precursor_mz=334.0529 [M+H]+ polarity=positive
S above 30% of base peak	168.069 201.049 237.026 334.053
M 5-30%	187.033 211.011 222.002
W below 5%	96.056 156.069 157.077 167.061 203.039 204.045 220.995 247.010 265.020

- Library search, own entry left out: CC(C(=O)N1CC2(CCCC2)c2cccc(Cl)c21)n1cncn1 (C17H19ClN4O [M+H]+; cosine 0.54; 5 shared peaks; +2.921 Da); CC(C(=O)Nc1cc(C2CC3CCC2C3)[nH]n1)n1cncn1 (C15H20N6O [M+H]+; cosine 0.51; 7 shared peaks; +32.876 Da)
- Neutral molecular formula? C14H12ClN5OS
- Assign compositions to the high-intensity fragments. 265.020 C12H10ClN2OS+; 237.026 C11H10ClN2S+; 220.995 C10H6ClN2S+; 211.011 C9H8ClN2S+; 201.049 C11H9N2S+; 187.033 C10H7N2S+
- what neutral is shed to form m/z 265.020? C2H3N3
- Ring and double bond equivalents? 11
- Does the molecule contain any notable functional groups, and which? amide, pyridine, thiophene, aryl chloride
- Proposed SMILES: CC(C(=O)Nc1cccnc1-c1ccc(Cl)s1)n1cncn1
- MS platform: Bruker timsTOF Pro 2
- Collision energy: stepped 20/40/60 eV
- Collision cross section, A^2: 171.5
